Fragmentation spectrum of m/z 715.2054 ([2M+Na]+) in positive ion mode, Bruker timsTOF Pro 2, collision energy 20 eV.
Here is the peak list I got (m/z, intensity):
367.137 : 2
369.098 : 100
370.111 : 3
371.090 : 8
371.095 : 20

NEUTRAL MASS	346.1084
FORMULA	C18H19ClN2O3
RDBE	10
